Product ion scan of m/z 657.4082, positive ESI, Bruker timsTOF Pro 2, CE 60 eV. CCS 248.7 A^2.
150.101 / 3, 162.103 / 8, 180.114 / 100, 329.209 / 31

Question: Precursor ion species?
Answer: [2M+H]+
Question: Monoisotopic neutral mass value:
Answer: 328.2012
Question: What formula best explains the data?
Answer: C17H24N6O
Question: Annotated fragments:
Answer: 329.209 C17H25N6O+; 180.114 C9H14N3O+; 162.103 C9H12N3+
Question: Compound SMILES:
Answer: Cc1noc(C2CCCN(Cc3nnc(C4CC4)n3C3CC3)C2)n1
